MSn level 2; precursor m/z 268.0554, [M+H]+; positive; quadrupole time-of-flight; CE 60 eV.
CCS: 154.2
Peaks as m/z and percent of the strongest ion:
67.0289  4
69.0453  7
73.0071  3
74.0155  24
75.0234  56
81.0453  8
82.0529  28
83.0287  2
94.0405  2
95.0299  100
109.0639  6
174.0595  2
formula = C11H10FN3O2S
smiles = Cc1ccnc(NS(=O)(=O)c2ccc(F)cc2)n1
